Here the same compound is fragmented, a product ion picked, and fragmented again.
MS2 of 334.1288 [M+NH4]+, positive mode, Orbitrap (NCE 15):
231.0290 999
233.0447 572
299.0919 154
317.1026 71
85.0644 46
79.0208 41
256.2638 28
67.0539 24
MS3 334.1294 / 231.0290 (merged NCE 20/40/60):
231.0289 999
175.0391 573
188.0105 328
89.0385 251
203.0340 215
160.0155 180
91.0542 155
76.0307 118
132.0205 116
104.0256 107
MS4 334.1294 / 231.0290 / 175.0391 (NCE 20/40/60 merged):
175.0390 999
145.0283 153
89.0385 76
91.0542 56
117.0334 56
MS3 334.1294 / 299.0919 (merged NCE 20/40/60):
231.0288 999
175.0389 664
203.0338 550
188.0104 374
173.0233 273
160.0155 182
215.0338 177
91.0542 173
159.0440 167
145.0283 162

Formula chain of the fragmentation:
C17H20NO6+, minus C5H13NO gives C12H7O5+, minus C2O2 gives C10H7O3+
C17H20NO6+, minus H5NO gives C17H15O5+
FORMULA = C17H16O6
NP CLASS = Shikimates and Phenylpropanoids > Coumarins > Furocoumarins
SMILES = COc1c2ccoc2c(OCC2OC2(C)C)c2oc(=O)ccc12
NAME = Byakangelicol
REPORTED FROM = Angelica dahurica, Angelica pubescens, Angelica pachycarpa and others
